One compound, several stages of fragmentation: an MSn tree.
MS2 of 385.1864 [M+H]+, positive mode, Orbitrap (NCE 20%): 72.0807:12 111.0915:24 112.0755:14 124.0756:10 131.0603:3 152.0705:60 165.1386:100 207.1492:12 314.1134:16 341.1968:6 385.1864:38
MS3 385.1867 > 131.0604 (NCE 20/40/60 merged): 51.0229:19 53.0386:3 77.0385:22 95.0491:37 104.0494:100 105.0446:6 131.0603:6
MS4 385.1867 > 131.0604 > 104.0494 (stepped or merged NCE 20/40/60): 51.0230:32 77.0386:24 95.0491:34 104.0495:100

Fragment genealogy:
C20H25N4O4+ -(C12H18N2O4)-> C8H7N2+ -(CHN)-> C7H6N+
- Identify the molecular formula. C20H24N4O4
- SMILES: O=C(NCC1CC1)C1CCCN(C(=O)Cn2nc(-c3ccccc3)oc2=O)C1
